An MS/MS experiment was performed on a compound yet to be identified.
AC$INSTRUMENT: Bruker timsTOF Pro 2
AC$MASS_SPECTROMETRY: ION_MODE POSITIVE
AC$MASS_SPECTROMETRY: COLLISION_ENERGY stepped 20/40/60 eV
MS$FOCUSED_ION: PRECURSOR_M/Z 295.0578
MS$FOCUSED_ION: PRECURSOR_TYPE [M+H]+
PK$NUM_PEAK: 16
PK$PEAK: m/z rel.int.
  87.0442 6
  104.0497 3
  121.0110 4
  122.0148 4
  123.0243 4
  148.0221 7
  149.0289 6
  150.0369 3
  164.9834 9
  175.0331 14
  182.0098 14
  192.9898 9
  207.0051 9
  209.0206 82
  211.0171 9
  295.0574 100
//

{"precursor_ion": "C13H15N2O2S2+", "fragments": "209.0206 C9H9N2S2+; 207.0051 C9H7N2S2+; 192.9898 C8H5N2S2+; 175.0331 C9H7N2S+; 87.0442 C4H7O2+", "neutral_losses": "C4H8O2 (C4H8O2) to 207.0051", "formula": "C13H14N2O2S2", "smiles": "COC(=O)CCSc1ncnc2sc3c(c12)CCC3"}
